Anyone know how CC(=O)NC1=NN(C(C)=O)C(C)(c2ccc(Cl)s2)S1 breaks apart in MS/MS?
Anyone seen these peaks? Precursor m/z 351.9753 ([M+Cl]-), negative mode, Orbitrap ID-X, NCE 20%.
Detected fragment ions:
140.045,100% 315.996,34% 83.024,10% 98.035,3%
